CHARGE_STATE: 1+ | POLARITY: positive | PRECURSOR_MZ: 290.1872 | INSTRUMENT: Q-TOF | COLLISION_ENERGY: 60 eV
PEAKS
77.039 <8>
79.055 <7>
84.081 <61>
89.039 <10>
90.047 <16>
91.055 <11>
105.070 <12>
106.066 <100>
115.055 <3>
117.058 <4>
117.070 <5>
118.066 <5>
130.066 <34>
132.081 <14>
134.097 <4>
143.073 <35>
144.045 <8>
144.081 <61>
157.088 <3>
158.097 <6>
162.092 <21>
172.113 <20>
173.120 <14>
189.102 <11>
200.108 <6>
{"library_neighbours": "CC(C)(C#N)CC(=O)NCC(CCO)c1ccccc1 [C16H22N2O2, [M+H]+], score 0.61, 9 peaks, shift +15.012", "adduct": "[M+H]+", "formula": "C16H23N3O2", "precursor_ion": "C16H24N3O2+", "smiles": "CCNC(=O)Cc1ccc(NC2CCCCNC2=O)cc1"}
